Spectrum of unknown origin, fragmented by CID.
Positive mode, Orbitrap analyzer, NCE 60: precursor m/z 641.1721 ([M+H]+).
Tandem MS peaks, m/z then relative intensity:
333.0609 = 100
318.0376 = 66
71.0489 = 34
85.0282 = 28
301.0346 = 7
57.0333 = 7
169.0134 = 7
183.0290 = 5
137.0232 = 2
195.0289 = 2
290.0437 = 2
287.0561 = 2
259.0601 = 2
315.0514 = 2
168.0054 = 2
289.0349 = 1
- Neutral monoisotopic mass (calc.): 640.1639
- PRECURSOR_FORMULA: C28H33O17+
- For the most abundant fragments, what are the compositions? 333.0609 C16H13O8+, 301.0346 C15H9O7+, 85.0282 C4H5O2+, 71.0489 C4H7O+, 57.0333 C3H5O+
- Assignment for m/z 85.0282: C4H5O2+
- Neutral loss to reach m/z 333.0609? C12H20O9
- Assigned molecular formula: C28H32O17
- Ring/double-bond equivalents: 13
- Name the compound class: Flavonoids / Flavonoid glycosides
- What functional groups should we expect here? phenol, alcohol, methoxy, glycoside, benzene ring
- Compound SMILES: COc1cc(O)c2c(=O)c(OC3OC(C)C(O)C(O)C3O)c(-c3ccc(O)c(O)c3)oc2c1OC1OC(CO)C(O)C(O)C1O
